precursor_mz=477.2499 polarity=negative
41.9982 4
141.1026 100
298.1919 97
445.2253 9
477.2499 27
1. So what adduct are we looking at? [M-H]-
2. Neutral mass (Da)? 478.2580
3. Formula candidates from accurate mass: C22H43ClN4OS2 (+1.0 ppm), C27H34N4O4 (-1.7 ppm), C20H39F4N2O4P (-2.5 ppm), C19H41ClF2N4O3S (+3.3 ppm); 79 CHNOPSFCl formulas within 5 ppm
4. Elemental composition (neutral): C27H34N4O4
5. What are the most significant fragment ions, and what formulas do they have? 445.2253 C26H29N4O3-, 298.1919 C18H24N3O-, 141.1026 C7H13N2O-
6. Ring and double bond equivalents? 13
7. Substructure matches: ester; amide; methoxy; benzene ring; indole; piperidine
8. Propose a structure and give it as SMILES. COC(=O)c1c(C)[nH]c(C(=O)N2CCC(CC(=O)NCCc3c[nH]c4ccc(C)cc34)CC2)c1C
9. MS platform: Orbitrap ID-X
10. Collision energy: stepped or merged NCE 20/45/60
